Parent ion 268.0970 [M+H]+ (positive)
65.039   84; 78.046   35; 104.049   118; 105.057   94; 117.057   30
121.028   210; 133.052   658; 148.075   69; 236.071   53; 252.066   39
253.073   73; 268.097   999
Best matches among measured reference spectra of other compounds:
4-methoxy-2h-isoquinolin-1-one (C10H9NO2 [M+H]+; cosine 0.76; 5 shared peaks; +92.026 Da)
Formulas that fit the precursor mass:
C16H13NO3 (+0.7 ppm), C14H15F2NS (+1.5 ppm), C9H13N7OS (-1.9 ppm), C11H14ClN5O (+3.9 ppm); 13 CHNOPSFCl formulas within 5 ppm
State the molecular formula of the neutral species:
C16H13NO3
Top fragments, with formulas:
253.073 C15H11NO3+, 252.066 C15H10NO3+, 236.071 C15H10NO2+, 105.057 C7H7N+, 104.049 C7H6N+
Losses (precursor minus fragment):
CH3 (a methyl radical) to 253.073, CH4O (methanol) to 236.071
Structural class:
O-methylated flavonoids
Biosynthetic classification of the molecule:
Shikimates and Phenylpropanoids; Flavonoids
Deduced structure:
COc1cccc(-c2cc(=O)c3ccccc3o2)c1N
Compound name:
2-(2-amino-3-methoxyphenyl)-4H-1-benzopyran-4-one
Instrument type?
Orbitrap ID-X, MSn scans merged into one pseudo-MS2
Collision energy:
stepped or merged NCE 15/20/40/45/60
